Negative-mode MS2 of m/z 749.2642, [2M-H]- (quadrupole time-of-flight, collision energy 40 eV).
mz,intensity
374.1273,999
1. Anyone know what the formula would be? C19H22ClN3O3
